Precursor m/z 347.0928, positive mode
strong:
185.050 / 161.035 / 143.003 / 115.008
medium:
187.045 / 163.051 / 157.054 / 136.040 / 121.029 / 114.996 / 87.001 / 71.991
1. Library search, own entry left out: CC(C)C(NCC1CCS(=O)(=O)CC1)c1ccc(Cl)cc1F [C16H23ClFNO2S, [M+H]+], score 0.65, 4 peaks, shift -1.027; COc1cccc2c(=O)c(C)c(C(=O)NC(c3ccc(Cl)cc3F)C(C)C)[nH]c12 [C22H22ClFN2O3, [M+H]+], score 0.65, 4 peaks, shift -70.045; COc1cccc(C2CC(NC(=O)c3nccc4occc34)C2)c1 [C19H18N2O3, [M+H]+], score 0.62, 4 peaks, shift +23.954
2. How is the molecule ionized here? [M+H]+
3. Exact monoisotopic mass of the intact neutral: 346.0848
4. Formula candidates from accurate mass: C14H11F5N4O (+0.6 ppm), C14H14N6O3S (+2.1 ppm), C13H25Cl2O4P (-3.5 ppm), C12H16F5N2O2P (-4.1 ppm), C18H16ClFN2O2 (-8.4 ppm); 108 CHNOPSFCl formulas within 10 ppm
5. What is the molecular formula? C14H14N6O3S
6. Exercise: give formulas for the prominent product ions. 163.051 C8H7N2O2+; 161.035 C8H5N2O2+; 157.054 C5H9N4S+; 115.008 C2H3N4S+; 114.996 C3H3N2OS+; 87.001 C2H3N2S+
7. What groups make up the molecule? thioether; benzene ring
8. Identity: 5-({[3-(1,3-dioxaindan-5-yl)-1,2,4-oxadiazol-5-yl]methyl}sulfanyl)-1-(propan-2-yl)-1H-1,2,3,4-tetrazole
9. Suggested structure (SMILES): CC(C)n1nnnc1SCc1nc(-c2ccc3c(c2)OCO3)no1
10. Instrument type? Bruker timsTOF Pro 2
11. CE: stepped 20/40/60 eV
12. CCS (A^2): 179.7
